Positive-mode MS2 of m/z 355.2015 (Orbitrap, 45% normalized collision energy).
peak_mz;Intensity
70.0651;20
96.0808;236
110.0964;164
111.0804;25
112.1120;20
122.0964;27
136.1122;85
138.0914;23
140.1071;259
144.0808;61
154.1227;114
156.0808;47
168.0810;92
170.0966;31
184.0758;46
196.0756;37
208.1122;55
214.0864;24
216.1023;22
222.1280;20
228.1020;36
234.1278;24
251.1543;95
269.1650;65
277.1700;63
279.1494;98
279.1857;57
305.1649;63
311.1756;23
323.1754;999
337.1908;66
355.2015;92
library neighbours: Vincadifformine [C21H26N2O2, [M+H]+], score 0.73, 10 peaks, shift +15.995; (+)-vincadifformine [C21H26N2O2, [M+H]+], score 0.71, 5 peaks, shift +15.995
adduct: [M+H]+
candidate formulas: C19H28F2N2S (+0.3 ppm), C21H26N2O3 (-0.3 ppm), C11H24F2N8O3 (+0.8 ppm), C15H27N6O2P (+2.6 ppm), C14H32ClN4O2P (-2.6 ppm); 20 CHNOPSFCl formulas within 5 ppm
formula: C21H26N2O3
fragments: 323.1754 C20H23N2O2+, 154.1227 C9H16NO+, 140.1071 C8H14NO+, 110.0964 C7H12N+, 96.0808 C6H10N+
rdbe: 10
groups: ester; alcohol; methoxy; tertiary amine; aniline nitrogen; benzene ring; piperidine
smiles: c1cccc2c1NC1=C(C(=O)OC)CC3(C(C)O)CCCN4CCC12C43
name: Minovincinine
main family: Apocynaceae
